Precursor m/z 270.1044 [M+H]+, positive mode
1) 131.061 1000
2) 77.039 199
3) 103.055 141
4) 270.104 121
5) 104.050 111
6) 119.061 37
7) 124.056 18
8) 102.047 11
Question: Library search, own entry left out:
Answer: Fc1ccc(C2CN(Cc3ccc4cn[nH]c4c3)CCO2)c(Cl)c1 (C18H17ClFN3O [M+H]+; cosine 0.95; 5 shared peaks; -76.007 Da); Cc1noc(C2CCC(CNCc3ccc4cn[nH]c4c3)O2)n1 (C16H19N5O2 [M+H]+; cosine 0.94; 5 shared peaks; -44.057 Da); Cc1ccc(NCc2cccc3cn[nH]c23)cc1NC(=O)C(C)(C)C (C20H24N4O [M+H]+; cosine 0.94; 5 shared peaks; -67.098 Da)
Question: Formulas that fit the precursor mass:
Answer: C15H12FN3O (+2.5 ppm), C7H19N5O2S2 (-3.3 ppm), C14H17ClFNO (-4.3 ppm), C18H11N3 (+6.8 ppm), C8H9F2N9 (+8.3 ppm); 21 CHNOPSFCl formulas within 10 ppm
Question: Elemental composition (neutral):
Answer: C15H12FN3O
Question: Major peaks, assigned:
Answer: 131.061 C8H7N2+, 119.061 C7H7N2+
Question: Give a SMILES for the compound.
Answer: O=C(Cn1ncc2ccccc21)Nc1ccc(F)cc1
Question: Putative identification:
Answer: N-(4-fluorophenyl)-2-(1H-indazol-1-yl)acetamide
Question: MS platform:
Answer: Bruker timsTOF Pro 2
Question: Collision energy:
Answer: 20/40/60 eV combined
Question: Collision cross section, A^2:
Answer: 161.5
